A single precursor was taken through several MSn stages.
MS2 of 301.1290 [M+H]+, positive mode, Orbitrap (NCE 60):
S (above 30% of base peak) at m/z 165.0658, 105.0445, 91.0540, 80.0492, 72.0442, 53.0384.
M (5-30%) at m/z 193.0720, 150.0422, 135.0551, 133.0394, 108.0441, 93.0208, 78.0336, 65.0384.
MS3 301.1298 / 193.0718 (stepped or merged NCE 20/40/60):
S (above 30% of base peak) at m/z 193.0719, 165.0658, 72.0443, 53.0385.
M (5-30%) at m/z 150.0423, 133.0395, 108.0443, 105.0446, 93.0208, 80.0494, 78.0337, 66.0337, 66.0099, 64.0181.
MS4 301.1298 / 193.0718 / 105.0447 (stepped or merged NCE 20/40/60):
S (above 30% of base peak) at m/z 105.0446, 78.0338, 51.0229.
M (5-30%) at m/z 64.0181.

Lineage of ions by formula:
C15H17N4O3+, minus C7H8O gives C8H9N4O2+
{"formula": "C15H16N4O3", "name": "3-((Benzyloxy)methyl)-4,6-dimethoxy-1H-pyrazolo[3,4-d]pyrimidine", "smiles": "COc1nc(OC)c2c(COCc3ccccc3)[nH]nc2n1"}
